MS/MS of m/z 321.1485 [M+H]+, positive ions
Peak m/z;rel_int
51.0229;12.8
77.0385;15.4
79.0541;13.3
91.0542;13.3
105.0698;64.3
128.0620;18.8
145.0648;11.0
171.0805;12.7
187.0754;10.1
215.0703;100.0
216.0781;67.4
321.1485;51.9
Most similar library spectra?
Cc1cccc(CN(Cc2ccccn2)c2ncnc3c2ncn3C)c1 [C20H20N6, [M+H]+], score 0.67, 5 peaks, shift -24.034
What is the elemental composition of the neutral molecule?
C21H20O3
Write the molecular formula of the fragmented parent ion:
C21H21O3+
Major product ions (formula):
216.0781 C13H12O3+, 215.0703 C13H11O3+, 128.0620 C10H8+, 105.0698 C8H9+, 77.0385 C6H5+
Proposed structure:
c1(=O)oc2cc(C)cc(OCc3cccc(C)c3)c2c2c1CCC2
Instrument:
Orbitrap ID-X, MSn scans merged into one pseudo-MS2
Which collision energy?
merged NCE 20/30/40/60
